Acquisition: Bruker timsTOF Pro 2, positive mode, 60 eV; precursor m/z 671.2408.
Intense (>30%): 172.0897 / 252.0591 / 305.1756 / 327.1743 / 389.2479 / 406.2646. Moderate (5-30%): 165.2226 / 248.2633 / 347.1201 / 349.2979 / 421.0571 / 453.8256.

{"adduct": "[2M+Na]+", "formula": "C14H20N4O3S", "smiles": "COc1cccc(Cn2nnc(C(C)(C)S(C)(=O)=O)n2)c1C"}
